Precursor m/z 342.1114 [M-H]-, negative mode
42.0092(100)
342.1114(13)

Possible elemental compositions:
C10H14F5N7O (+2.0 ppm), C14H18FN3O6 (+2.1 ppm), C16H18N5O2P (-3.3 ppm), C17H18ClN5O (-3.8 ppm); 35 CHNOPSFCl formulas within 5 ppm
Formula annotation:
C17H18ClN5O
Any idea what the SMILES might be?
CCn1nnnc1NCc1cc(Cl)ccc1OCc1ccccc1
MS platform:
Orbitrap ID-X
Which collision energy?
NCE 20%
